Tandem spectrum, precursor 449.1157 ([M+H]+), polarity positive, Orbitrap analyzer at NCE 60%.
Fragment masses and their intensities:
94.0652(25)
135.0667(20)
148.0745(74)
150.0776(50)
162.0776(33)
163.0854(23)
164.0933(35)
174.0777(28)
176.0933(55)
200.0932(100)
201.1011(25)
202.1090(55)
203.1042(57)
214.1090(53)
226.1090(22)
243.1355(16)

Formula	C19H21ClN6O3S
Smiles	COc1ccc(Cl)cc1S(=O)(=O)N1CC2CN(c3ncnc4c3ncn4C)CC2C1
